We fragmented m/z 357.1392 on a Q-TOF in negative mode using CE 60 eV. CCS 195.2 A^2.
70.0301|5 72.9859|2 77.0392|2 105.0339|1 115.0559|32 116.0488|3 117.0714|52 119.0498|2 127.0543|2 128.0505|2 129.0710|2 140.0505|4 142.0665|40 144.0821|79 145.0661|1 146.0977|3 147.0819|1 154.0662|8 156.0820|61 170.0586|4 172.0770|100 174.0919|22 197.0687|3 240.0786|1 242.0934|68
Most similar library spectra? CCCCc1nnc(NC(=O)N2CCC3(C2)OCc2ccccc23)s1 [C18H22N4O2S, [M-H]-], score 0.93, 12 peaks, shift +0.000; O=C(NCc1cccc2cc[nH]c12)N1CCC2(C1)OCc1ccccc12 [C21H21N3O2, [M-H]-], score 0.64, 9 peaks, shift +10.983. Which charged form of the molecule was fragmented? [M-H]-. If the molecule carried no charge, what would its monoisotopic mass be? 358.1463. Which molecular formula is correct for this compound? C18H22N4O2S. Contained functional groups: urea; benzene ring; pyrrolidine. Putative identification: N-[5-(2-methylpropyl)-1,3,4-thiadiazol-2-yl]-3H-spiro[2-benzofuran-1,3'-pyrrolidine]-1'-carboxamide. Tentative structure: CC(C)Cc1nnc(NC(=O)N2CCC3(C2)OCc2ccccc23)s1.
